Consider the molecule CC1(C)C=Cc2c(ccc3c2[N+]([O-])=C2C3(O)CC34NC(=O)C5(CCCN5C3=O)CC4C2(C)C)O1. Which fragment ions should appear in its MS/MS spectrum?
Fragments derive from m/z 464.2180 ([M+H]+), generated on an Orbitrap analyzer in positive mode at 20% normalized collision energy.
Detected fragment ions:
{"m_z": [176.107,217.134,245.128,378.144,401.185,408.229,418.214,419.197,436.223,446.207,447.214,464.218],
 "ab": [16,17,7,6,6,11,5,51,41,21,6,100]}
